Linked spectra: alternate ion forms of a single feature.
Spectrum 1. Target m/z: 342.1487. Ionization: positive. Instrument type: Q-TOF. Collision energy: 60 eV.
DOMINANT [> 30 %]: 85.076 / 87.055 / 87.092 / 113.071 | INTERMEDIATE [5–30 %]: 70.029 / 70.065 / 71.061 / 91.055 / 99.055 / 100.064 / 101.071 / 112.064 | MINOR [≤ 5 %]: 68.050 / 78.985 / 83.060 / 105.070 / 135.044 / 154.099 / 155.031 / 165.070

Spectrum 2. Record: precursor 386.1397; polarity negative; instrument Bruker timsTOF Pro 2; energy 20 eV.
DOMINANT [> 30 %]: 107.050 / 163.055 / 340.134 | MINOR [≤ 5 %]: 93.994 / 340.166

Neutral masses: 341.1414 from 342.1487 as [M+H]+, 341.1415 from 386.1397 as [M+HCOO]-.
- Best-fit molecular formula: C15H23N3O4S
- Annotate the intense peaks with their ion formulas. from the [M+H]+ precursor, 113.071 C5H9N2O+, 99.055 C4H7N2O+, 87.092 C4H11N2+, 87.055 C3H7N2O+, 85.076 C4H9N2+
- Report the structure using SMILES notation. Cc1ccc(OCCNC(=O)N2CCN(S(C)(=O)=O)CC2)cc1
